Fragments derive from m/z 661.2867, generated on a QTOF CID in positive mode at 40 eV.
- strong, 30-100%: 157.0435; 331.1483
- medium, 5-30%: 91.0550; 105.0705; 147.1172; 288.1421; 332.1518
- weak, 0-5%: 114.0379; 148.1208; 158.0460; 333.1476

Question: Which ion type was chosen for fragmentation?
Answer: [2M+H]+
Question: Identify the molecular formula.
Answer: C18H22N2O2S
Question: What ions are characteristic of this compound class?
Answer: 91.0550 = benzyl/tropylium
Question: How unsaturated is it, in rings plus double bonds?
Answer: 9
Question: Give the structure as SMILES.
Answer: CCC(C)C(C(=O)Nc1cc(C(N)=O)sc1C)c1ccccc1
